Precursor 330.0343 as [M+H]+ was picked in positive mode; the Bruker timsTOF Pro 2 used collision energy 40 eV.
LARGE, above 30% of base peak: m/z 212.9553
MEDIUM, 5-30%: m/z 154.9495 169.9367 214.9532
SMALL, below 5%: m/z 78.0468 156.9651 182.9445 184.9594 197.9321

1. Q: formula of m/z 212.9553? C8H6BrO2+
2. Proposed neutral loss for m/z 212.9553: C5H11NO2
3. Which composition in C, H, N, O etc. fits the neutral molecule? C13H16BrNO4
4. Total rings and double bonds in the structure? 6
5. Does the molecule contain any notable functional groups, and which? carboxylic acid; amide; methoxy; benzene ring; aryl bromide
6. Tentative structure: CCN(CCC(=O)O)C(=O)c1ccc(Br)cc1OC
